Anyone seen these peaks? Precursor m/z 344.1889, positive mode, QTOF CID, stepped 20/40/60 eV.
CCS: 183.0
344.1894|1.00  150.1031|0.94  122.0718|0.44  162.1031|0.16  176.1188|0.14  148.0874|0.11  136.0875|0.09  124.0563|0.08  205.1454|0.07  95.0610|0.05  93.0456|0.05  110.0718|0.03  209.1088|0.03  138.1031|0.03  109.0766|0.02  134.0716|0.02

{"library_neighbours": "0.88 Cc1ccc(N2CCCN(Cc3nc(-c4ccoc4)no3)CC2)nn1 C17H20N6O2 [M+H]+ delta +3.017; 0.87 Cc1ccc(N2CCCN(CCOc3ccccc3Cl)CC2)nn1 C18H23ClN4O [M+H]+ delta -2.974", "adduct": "[M+H]+", "formula": "C18H22FN5O", "rdbe": "10", "name": "N-(3-fluorophenyl)-2-[4-(6-methylpyridazin-3-yl)-1,4-diazepan-1-yl]acetamide", "smiles": "Cc1ccc(N2CCCN(CC(=O)Nc3cccc(F)c3)CC2)nn1"}
